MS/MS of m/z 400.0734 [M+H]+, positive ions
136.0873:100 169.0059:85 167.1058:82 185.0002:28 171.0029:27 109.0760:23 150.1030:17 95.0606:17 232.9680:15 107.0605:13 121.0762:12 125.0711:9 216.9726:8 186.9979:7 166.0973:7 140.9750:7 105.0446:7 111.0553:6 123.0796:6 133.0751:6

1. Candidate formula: C16H18ClN3O5S
2. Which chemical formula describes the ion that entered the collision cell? C16H19ClN3O5S+
3. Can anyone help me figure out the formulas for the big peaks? 169.0059 C6H5N2O2S+, 136.0873 C7H10N3+, 109.0760 C6H9N2+
4. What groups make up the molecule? sulfonamide; benzene ring; morpholine; pyrazole; aryl chloride
5. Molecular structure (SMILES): Cn1cc(C2CN(S(=O)(=O)c3cc4c(cc3Cl)OCCO4)CCO2)cn1
6. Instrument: Bruker timsTOF Pro 2
7. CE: 40 eV
8. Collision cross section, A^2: 189.5
